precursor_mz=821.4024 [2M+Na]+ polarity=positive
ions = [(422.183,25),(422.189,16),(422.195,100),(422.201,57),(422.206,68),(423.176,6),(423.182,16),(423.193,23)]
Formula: C21H26FN5O2
Precursor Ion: C42H52F2N10NaO4+
Instrument: Bruker timsTOF Pro 2
Collision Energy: 20 eV
Ccs: 270.2
